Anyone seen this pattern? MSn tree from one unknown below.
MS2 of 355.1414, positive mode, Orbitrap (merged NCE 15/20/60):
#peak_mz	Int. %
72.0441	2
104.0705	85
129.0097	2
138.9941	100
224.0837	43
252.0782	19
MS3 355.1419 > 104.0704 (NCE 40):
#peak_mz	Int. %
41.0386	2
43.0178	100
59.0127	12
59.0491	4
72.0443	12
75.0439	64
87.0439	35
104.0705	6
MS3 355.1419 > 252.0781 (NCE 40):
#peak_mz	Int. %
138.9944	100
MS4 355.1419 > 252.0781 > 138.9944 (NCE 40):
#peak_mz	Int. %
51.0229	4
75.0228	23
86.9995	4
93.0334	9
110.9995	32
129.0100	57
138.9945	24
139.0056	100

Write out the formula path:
C17H24ClN2O4+ -(C13H14ClNO2)-> C4H10NO2+
C17H24ClN2O4+ -(C4H9NO2)-> C13H15ClNO2+ -(C6H11NO)-> C7H4ClO+
ADDUCT	[M+H]+
FORMULA	C17H23ClN2O4
SMILES	Clc1ccc(C(=O)NC(CC(C)C)C(=O)NCCC(=O)OC)cc1
